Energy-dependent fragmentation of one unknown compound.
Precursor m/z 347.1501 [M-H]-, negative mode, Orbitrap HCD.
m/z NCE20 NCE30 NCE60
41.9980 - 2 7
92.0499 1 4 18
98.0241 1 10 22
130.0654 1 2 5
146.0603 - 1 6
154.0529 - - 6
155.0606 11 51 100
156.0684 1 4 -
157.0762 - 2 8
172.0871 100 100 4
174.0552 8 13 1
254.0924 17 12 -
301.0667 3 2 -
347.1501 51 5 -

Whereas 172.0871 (C10H10N3-) is the most intense fragment under gentle conditions, 155.0606 (C10H7N2-) prevails under harsh ones.
Assign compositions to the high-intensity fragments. 254.0924 C14H12N3O2-; 174.0552 C10H8NO2-; 172.0871 C10H10N3-; 155.0606 C10H7N2-; 98.0241 C4H4NO2-; 92.0499 C6H6N-. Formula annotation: C20H20N4O2. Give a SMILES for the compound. Cc1[nH]c2ccccc2c1C=NNC(=O)CCC(=O)Nc1ccccc1.
